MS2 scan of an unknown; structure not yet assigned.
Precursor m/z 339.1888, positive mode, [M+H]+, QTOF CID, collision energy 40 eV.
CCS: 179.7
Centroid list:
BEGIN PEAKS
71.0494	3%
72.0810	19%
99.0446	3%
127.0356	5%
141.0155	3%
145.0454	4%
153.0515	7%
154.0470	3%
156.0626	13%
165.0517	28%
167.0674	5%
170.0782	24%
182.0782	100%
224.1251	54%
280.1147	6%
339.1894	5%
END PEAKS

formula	C18H24F2N2O2
smiles	CC(C)N1CCC(NC(=O)C2CCOC2)C1c1ccc(F)c(F)c1
